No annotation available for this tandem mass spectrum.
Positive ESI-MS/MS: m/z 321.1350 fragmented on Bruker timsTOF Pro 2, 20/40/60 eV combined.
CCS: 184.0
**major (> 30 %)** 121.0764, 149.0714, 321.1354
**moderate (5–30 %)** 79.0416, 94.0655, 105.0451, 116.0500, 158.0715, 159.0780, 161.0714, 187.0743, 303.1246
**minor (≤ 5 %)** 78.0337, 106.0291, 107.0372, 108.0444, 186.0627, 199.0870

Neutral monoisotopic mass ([M+H]+): 321.1350 - 1.0073 = 320.1277 Da
We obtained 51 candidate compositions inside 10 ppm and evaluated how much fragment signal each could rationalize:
C9H18FN8O2P +0.9 ppm, 93%
C18H16N4O2 +1.2 ppm, 97%
C15H17FN4O3 -2.3 ppm, 93%
C13H16F4N4O +5.3 ppm, 91%
C11H13FN10O +6.1 ppm, 93%
Record: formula C18H16N4O2; mass accuracy +1.2 ppm; RDBE 13; chosen by fragment support.
Sub-formulas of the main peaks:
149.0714 C8H9N2O+, loss of C10H8N2O
121.0764 C7H9N2+, loss of C11H8N2O2
116.0500 C8H6N+, loss of C10H11N3O2
105.0451 C6H5N2+, loss of C12H12N2O2
79.0416 C5H5N+, loss of C13H12N3O2
Candidate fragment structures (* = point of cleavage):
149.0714 *CC(*)NC(=O)c1ccncc1
116.0500 *Cc1ccc(C#N)cc1
79.0416 *c1ccncc1
This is N-{1-[(4-cyanophenyl)methyl]-2-oxopyrrolidin-3-yl}pyridine-4-carboxamide (C18H16N4O2): N#Cc1ccc(CN2CCC(NC(=O)c3ccncc3)C2=O)cc1
